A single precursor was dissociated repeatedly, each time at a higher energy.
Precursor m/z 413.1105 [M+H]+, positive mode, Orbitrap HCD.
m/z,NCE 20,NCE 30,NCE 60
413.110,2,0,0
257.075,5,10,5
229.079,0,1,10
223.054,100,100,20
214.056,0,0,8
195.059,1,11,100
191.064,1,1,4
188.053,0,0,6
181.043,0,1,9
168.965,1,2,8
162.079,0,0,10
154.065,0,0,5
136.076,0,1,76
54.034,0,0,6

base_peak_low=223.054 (C10H11N2O2S+); base_peak_high=195.059 (C9H11N2OS+)
formula: C20H20N4O2S2
smiles: c1cccc(-c2csc(C)n2)c1NC(=O)CC1CSc2nc(C)c(C)c(=O)n21
